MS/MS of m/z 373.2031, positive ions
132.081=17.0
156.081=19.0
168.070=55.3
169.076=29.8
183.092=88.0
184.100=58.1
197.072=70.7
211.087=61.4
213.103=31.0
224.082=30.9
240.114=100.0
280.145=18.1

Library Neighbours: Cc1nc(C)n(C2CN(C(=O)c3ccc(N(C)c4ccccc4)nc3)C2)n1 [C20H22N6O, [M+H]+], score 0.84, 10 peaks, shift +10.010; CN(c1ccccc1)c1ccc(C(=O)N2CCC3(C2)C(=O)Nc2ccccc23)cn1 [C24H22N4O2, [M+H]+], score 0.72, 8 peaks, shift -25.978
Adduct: [M+H]+
Formula: C23H24N4O
Smiles: CN(c1ccccc1)c1ccc(C(=O)N2CCC(Nc3ccccc3)C2)cn1
Instrument: Bruker timsTOF Pro 2
Collision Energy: 60 eV
Ccs: 187.9
